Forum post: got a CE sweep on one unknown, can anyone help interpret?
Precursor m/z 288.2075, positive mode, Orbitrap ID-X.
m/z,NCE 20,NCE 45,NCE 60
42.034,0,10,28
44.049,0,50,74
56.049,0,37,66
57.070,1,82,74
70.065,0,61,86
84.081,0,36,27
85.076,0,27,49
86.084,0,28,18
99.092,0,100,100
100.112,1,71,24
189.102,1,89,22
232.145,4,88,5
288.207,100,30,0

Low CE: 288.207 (C17H26N3O+) most intense. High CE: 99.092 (C5H11N2+) most intense.
ADDUCT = [M+H]+
FRAGMENTS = 232.145 C13H18N3O+; 189.102 C11H13N2O+; 100.112 C6H14N+; 99.092 C5H11N2+; 86.084 C4H10N2+; 85.076 C4H9N2+; 84.081 C5H10N+; 70.065 C4H8N+
FORMULA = C17H25N3O
SMILES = CC(C)CN1CCN(CCOc2cccc(C#N)c2)CC1
